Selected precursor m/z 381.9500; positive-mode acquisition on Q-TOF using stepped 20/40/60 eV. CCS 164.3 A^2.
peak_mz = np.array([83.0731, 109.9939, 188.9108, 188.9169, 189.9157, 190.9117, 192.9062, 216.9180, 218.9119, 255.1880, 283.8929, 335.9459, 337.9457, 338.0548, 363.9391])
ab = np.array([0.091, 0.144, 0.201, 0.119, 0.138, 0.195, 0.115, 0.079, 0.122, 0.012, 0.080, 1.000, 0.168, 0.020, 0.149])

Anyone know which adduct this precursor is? [M+H]+. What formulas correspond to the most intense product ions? 363.9391 C12H12BrClNO3S+, 335.9459 C11H12BrClNO2S+, 188.9108 C6H3BrCl+. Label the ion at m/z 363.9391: C12H12BrClNO3S+. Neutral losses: H2O (water) to 363.9391, CH2O2 (formic acid (or H2O + CO)) to 335.9459. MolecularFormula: C12H13BrClNO4S. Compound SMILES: C1(C(=O)O)CCCN(S(=O)(=O)c2cccc(Br)c2Cl)C1.
